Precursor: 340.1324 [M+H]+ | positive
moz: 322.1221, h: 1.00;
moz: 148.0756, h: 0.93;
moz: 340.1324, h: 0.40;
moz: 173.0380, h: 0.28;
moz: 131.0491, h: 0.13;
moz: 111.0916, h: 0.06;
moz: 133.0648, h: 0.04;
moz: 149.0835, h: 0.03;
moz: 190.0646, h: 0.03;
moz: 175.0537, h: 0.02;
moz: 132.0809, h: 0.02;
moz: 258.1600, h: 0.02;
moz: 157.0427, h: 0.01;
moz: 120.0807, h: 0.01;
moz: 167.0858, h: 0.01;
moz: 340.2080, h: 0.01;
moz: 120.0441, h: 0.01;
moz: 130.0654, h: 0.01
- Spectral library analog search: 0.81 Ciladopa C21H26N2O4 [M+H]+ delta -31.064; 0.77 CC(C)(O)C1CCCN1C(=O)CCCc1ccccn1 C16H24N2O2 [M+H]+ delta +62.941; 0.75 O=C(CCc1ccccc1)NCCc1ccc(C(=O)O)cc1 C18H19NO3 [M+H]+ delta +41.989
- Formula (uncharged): C15H21N3O4S
- Losses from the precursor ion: H2O (water) to 322.1221
- From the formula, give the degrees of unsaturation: 7
- Output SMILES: Cc1nn(C)c(C)c1S(=O)(=O)NCC1(O)CCCc2occc21
- Which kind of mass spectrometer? Orbitrap ID-X
- Collision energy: NCE 15%
